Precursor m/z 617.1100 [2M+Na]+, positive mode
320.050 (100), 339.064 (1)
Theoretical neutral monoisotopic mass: 297.0606
What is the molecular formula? C12H15N3O2S2
Which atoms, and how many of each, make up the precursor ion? C24H30N6NaO4S4+
MS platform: Bruker timsTOF Pro 2
Collision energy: stepped 20/40/60 eV
Collision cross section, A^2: 250.1
